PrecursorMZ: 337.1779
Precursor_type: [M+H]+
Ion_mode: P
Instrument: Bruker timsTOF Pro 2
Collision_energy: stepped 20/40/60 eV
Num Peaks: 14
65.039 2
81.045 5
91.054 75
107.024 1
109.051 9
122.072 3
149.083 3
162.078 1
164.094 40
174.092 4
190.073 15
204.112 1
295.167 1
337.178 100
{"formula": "C18H20N6O", "smiles": "Cc1nc2ncnn2c(NC2CC(=O)N(Cc3ccccc3)C2)c1C"}
